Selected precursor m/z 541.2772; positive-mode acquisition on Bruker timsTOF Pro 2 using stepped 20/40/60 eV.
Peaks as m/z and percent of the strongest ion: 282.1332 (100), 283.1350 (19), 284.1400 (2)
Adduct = [2M+Na]+
Formula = C13H17N5O
Rdbe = 8
